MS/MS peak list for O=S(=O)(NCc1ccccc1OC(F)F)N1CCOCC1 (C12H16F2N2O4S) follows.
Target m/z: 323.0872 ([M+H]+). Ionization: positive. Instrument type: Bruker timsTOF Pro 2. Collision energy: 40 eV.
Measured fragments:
Product m/z:
83.029 84.044 86.060 91.054 107.049 109.045 134.060 157.046
norm. int.:
4 2 3 5 16 100 9 22
CCS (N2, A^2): 157.5
